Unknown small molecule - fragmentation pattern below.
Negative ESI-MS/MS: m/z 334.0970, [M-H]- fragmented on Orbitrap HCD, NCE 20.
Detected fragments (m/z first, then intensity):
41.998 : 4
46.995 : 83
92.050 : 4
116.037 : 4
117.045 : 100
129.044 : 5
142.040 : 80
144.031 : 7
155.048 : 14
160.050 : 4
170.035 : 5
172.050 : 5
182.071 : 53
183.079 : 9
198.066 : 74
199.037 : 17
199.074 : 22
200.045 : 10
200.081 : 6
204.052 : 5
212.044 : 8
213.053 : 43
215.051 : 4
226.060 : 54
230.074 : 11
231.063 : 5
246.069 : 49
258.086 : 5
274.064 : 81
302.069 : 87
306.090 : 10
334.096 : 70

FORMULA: C14H17N5O3S
SMILES: O(C)C(=O)C(CCSC)NC(=O)c1cccc(-n2cnnn2)c1
